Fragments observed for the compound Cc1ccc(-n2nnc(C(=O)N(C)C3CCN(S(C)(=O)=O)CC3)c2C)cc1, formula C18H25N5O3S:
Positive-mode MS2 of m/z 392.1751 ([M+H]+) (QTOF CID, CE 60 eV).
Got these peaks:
	82.0657  9%
	83.0731  6%
	84.0813  100%
	91.0548  38%
	108.0117  8%
	115.0545  15%
	117.0701  9%
	130.0654  21%
	131.0732  31%
	132.0810  54%
	143.0732  27%
	144.0810  55%
	159.0927  9%
	160.0993  6%
	172.0759  16%
	174.0915  20%
CCS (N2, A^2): 191.6
